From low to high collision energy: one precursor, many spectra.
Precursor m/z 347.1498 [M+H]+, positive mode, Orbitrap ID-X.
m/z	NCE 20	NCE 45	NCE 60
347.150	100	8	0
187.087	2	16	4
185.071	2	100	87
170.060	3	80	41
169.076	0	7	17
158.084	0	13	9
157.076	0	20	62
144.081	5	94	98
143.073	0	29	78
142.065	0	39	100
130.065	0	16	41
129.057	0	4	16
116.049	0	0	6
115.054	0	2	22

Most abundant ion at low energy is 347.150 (C20H19N4O2+); at high energy it is 142.065 (C10H8N+).
Can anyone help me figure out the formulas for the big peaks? 187.087 C11H11N2O+, 185.071 C11H9N2O+, 170.060 C11H8NO+, 169.076 C11H9N2+, 158.084 C10H10N2+, 157.076 C10H9N2+, 144.081 C10H10N+, 143.073 C10H9N+. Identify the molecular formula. C20H18N4O2. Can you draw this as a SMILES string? CC(=O)Nc1ccc(C=NNC(=O)c2cc3ccccc3nc2C)cc1.
